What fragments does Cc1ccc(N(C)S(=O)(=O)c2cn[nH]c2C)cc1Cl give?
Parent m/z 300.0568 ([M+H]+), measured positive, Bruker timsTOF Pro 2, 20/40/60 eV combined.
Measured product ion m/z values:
abundant: [82.0526 [C4H6N2+] 154.0420 [C8H9ClN+] 155.0497 300.0576 [C12H15ClN3O2S+]]
less abundant: [81.0449 [C4H5N2+] 83.0600 [C4H7N2+] 91.0544 [C7H7+] 118.0651 [C8H8N+] 119.0728 [C8H9N+] 120.0809 [C8H10N+] 125.0158 [C7H6Cl+] 147.0221 [C4H7N2O2S+] 156.0445]
low abundance: [140.0266 [C7H7ClN+] 141.0340]
CCS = 169.1
